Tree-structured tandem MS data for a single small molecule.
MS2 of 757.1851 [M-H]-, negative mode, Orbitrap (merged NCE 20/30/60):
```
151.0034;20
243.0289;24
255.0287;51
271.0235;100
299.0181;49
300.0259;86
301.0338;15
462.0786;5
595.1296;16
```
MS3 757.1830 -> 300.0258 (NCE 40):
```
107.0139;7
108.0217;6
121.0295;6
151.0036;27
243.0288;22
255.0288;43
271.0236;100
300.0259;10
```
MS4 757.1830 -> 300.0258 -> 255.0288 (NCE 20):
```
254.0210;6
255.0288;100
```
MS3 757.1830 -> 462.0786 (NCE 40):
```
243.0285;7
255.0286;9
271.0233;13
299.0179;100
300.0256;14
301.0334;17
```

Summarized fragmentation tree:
C32H37O21- -(C17H29O14)-> C15H8O7- -(CHO2)-> C14H7O5-
C32H37O21- -(C11H19O9)-> C21H18O12-
Top-ranked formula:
C32H38O21
Please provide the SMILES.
O=c1c(OC2OC(CO)C(O)C(OC3OC(CO)C(O)C(O)C3OC3OCC(O)C(O)C3O)C2O)c(-c2ccc(O)c(O)c2)oc2cc(O)cc(O)c12
